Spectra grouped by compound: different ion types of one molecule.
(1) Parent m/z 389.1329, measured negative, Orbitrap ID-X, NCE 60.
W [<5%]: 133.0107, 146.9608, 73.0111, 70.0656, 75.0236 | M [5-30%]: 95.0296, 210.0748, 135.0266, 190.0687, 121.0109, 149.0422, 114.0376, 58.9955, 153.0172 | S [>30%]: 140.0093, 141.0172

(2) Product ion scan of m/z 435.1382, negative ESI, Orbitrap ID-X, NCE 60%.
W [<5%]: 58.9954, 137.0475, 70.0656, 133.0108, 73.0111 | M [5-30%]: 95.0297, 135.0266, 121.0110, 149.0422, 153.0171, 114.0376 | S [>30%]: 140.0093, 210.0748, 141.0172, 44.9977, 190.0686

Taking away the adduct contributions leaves 390.1402 from 389.1329 as [M-H]-; 390.1400 from 435.1382 as [M+HCOO]-.
Chemical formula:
C20H23FN2O3S
Annotated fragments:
from the [M+HCOO]- precursor, 210.0748 C11H13FNS-; 190.0686 C11H12NS-; 141.0172 C7H6FS-; 140.0093 C7H5FS-; 95.0297 C6H4F-
Resolved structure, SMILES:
COc1ccc(NC(=O)N2CCSC(c3ccccc3F)CC2)cc1OC
